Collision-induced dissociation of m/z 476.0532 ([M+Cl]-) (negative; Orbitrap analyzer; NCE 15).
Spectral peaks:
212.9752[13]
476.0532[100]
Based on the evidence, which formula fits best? C18H23N3O4S3
Please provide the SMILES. O=C(c1csc(S(=O)(=O)N2CCC(C(=O)NCc3cccs3)CC2)c1)N(C)C
What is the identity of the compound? 1-{[4-(DIMETHYLCARBAMOYL)THIOPHEN-2-YL]SULFONYL}-N-[(THIOPHEN-2-YL)METHYL]PIPERIDINE-4-CARBOXAMIDE
